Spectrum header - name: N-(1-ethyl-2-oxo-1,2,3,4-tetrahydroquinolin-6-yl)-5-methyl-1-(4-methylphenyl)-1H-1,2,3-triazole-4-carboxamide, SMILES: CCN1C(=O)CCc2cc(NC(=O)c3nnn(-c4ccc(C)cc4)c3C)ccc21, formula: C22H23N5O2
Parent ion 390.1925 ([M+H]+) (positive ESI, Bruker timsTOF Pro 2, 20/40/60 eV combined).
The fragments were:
mass_to_charge:390.194, RelativeIntensity:100; mass_to_charge:362.187, RelativeIntensity:5; mass_to_charge:333.149, RelativeIntensity:4; mass_to_charge:290.130, RelativeIntensity:4; mass_to_charge:217.098, RelativeIntensity:34; mass_to_charge:201.103, RelativeIntensity:4; mass_to_charge:189.103, RelativeIntensity:4; mass_to_charge:189.066, RelativeIntensity:14; mass_to_charge:175.090, RelativeIntensity:6; mass_to_charge:172.076, RelativeIntensity:14; mass_to_charge:171.056, RelativeIntensity:5; mass_to_charge:162.079, RelativeIntensity:4; mass_to_charge:161.072, RelativeIntensity:6; mass_to_charge:147.056, RelativeIntensity:5; mass_to_charge:146.097, RelativeIntensity:6; mass_to_charge:144.081, RelativeIntensity:8; mass_to_charge:132.081, RelativeIntensity:4; mass_to_charge:131.073, RelativeIntensity:5; mass_to_charge:91.055, RelativeIntensity:4
